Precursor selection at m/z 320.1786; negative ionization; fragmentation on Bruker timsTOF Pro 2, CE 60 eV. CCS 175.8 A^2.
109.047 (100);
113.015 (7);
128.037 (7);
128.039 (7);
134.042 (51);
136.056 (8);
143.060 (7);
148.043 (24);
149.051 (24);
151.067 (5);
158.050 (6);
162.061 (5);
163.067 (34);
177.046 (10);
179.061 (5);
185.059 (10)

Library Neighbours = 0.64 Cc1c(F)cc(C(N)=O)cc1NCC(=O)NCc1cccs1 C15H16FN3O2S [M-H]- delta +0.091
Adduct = [M-H]-
Candidate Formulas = C14H25F2N3O3 (-1.6 ppm), C17H24FN3O2 (+1.9 ppm), C12H25ClFN7 (+4.6 ppm), C12H24F5N3O (+6.0 ppm), C10H21F2N9O (+6.7 ppm); 16 CHNOPSFCl formulas within 10 ppm
Formula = C17H24FN3O2
Precursor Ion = C17H23FN3O2-
Smiles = Cc1c(F)cc(C(N)=O)cc1NCC(=O)NC1CCCCCC1
Name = 3-{[(cycloheptylcarbamoyl)methyl]amino}-5-fluoro-4-methylbenzamide
